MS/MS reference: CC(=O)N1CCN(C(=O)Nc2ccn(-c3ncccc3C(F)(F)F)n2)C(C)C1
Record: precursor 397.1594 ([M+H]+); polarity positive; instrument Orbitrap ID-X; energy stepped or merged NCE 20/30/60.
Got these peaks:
strong (>30%): 235.0430 [C10H5F2N4O+] 143.1180 [C7H15N2O+] 127.0866 [C6H11N2O+]
medium (5-30%): 397.1598 [C17H20F3N6O2+] 255.0491 [C10H6F3N4O+] 215.0368 [C10H4FN4O+] 169.0973 [C8H13N2O2+] 126.0914 [C7H12NO+] 101.1074 [C5H13N2+] 86.0601 [C4H8NO+] 84.0808 [C5H10N+] 71.0604 [C3H7N2+]
weak (<5%): 207.0481 [C9H5F2N4+] 187.1080 180.0371 58.0652 [C3H8N+]
